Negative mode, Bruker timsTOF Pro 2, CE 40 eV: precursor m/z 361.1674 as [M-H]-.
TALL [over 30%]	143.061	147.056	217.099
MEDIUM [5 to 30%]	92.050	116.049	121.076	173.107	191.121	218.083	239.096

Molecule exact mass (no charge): 362.1743. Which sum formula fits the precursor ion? C21H21N4O2-. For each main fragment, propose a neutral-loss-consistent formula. 217.099 C12H13N2O2-; 173.107 C11H13N2-; 147.056 C8H7N2O-; 143.061 C9H7N2-; 116.049 C8H6N-. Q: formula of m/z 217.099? C12H13N2O2-. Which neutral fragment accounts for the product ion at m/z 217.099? C9H8N2. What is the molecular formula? C21H22N4O2. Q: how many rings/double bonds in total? 13. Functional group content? amide; benzene ring; pyrazole. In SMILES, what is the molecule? C(C)CC(=O)Nc1cccc(NC(=O)c2cnn(-c3ccccc3)c2)c1C.
